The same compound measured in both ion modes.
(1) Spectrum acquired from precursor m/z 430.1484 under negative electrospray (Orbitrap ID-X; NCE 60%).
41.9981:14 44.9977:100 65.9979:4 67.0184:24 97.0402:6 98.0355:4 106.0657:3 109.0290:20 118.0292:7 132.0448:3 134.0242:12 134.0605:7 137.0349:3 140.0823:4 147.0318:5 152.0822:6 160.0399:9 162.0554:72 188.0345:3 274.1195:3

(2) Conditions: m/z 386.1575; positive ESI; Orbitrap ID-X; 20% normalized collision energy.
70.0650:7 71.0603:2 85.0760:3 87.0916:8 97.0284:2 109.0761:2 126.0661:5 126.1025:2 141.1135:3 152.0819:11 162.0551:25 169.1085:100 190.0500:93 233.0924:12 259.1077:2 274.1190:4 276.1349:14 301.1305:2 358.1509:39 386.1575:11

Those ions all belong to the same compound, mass 385.1502 from 430.1484 as [M+HCOO]-, 385.1502 from 386.1575 as [M+H]+.
formula	C17H19N7O4
fragments	from the [M+HCOO]- precursor, 162.0554 C9H8NO2-; 134.0242 C7H4NO2-; 109.0290 C6H5O2-; 67.0184 C4H3O-; 41.9981 CNO-
smiles	Cc1oc(-c2ccco2)nc1CC(=O)N1CCN(C(=O)Cn2cnnn2)CC1
